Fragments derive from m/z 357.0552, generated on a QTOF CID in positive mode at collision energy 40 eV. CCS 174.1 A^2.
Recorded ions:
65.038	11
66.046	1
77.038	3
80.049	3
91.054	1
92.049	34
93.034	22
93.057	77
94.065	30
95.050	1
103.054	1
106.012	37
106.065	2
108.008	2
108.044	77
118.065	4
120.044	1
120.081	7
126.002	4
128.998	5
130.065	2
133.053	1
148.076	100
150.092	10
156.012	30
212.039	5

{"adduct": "[M+H]+", "precursor_ion": "C12H16F3N2O3S2+", "fragments": "156.012 C6H6NO2S+; 148.076 C9H10NO+; 106.012 C3H5FNS+; 93.057 C6H7N+; 92.049 C6H6N+", "formula": "C12H15F3N2O3S2", "groups": "amide; sulfonamide; thioether; benzene ring; trifluoromethyl", "smiles": "CCC(=O)Nc1ccc(S(=O)(=O)NCCSC(F)(F)F)cc1"}
